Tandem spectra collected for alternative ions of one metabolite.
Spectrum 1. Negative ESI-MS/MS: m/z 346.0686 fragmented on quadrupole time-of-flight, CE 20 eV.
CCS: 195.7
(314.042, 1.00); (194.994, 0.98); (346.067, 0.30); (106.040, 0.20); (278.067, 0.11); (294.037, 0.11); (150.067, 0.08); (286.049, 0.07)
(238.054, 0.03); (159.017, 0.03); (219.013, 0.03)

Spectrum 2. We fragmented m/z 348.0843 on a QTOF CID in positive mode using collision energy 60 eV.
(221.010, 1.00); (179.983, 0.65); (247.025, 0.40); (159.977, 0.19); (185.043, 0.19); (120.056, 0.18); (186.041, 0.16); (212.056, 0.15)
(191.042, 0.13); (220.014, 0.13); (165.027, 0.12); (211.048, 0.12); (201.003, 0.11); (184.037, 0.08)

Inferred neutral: 347.0759 from 346.0686 as [M-H]-, 347.0770 from 348.0843 as [M+H]+
So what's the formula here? C13H13ClF3N5O
Dominant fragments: from the [M+H]+ precursor, 247.025 C10H7ClF3N2+; 221.010 C8H5ClF3N2+; 220.014 C9H6ClF3N+; 211.048 C10H6F3N2+; 179.983 C6H2ClF3N+
Structure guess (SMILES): n1cn[nH]c1C1CC(OC)CN1c1ncc(C(F)(F)F)cc1Cl
